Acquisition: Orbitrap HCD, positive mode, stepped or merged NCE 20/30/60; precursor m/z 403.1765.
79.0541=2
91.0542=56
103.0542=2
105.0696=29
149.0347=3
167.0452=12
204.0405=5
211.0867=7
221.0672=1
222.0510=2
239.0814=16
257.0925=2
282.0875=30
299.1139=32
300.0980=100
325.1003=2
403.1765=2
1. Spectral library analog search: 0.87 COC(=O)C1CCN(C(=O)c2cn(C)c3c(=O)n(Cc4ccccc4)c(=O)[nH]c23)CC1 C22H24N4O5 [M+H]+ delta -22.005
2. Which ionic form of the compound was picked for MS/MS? [M+H]+
3. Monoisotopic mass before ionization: 402.1692
4. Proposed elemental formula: C23H22N4O3
5. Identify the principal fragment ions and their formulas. 299.1139 C15H15N4O3+, 282.0875 C15H12N3O3+, 91.0542 C7H7+
6. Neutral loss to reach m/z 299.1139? C8H8
7. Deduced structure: CC(NC(=O)c1cn(C)c2c(=O)n(Cc3ccccc3)c(=O)[nH]c12)c1ccccc1
